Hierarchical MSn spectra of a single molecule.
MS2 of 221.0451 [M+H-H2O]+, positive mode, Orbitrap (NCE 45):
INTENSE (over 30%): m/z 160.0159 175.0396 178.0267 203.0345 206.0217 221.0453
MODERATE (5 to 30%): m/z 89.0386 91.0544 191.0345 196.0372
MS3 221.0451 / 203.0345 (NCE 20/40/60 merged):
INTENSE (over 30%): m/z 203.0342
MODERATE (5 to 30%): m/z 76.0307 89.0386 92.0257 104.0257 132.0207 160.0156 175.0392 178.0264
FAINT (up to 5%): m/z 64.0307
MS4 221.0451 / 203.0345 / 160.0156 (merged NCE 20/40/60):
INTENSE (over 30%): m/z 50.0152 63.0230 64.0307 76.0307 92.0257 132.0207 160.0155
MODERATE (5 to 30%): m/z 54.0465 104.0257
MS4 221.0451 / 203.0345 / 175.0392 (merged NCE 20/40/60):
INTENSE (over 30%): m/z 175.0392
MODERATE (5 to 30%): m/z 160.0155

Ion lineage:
C11H9O5+, minus H2O gives C11H7O4+, minus C2H3O gives C9H4O3+
C11H9O5+, minus H2O gives C11H7O4+, minus CO gives C10H7O3+
Candidate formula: C11H10O6. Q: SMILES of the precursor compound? COc1cc2c(c(O)c1C(=O)O)C(=O)OCC2.
